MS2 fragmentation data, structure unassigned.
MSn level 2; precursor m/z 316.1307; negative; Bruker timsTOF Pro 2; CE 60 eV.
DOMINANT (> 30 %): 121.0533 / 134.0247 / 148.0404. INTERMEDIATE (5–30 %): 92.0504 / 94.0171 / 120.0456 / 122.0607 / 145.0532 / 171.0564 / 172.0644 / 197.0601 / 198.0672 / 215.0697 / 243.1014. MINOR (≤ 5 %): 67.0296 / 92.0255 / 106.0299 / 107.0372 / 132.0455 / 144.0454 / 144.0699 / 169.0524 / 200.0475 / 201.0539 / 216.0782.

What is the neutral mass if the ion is [M-H]-? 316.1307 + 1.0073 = 317.1380 Da.
Formula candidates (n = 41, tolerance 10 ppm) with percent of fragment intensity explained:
C16H19N3O4 +1.3 ppm, 100%
C10H20N7O3P +4.6 ppm, 98%
C9H16FN9O3 +6.2 ppm, 99%
C14H16FN7O -6.5 ppm, 100%
C16H19F4NO -7.3 ppm, 91%
Coverage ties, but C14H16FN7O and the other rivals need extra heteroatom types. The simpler C16H19N3O4 is right (+1.3 ppm; RDBE 9).
So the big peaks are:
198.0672 C11H8N3O-, loss of C5H10O3
148.0404 C8H6NO2-, loss of C8H12N2O2
145.0532 C9H7NO-, loss of C7H11N2O3
134.0247 C7H4NO2-, loss of C9H14N2O2
122.0607 C7H8NO-, loss of C9H10N2O3
121.0533 C7H7NO-, loss of C9H11N2O3
120.0456 C7H6NO-, loss of C9H12N2O3
94.0171 C4H2N2O-, loss of C12H16NO3
92.0504 C6H6N-, loss of C10H12N2O4
For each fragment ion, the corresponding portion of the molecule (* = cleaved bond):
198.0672 *c1ccc(NC(=O)c2ccn(*)n2)c(C)c1
148.0404 *Oc1ccc(NC(*)=O)c(C)c1
122.0607 *Nc1ccc(O*)cc1C
121.0533 *Nc1ccc(O*)cc1C
Output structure Cc1cc(OCC(=O)O)ccc1NC(=O)c1ccn(C(C)C)n1, formula C16H19N3O4.
